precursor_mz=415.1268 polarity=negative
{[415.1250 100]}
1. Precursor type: [M-H]-
2. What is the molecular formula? C20H24N4O2S2
3. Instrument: Orbitrap ID-X
4. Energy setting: NCE 20%
